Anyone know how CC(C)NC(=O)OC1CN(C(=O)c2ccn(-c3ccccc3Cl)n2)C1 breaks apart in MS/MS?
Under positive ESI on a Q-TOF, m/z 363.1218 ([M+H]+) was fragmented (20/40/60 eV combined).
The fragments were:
141.045 2 C9H5N2+
142.054 17
204.033 2 C10H7ClN3+
205.017 100 C10H6ClN2O+
222.044 5 C10H9ClN3O+
223.027 2
234.043 4 C11H9ClN3O+
260.059 10 C13H11ClN3O+
278.070 6 C13H13ClN3O2+
363.123 16 C17H20ClN4O3+
Ion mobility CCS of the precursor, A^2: 191.6
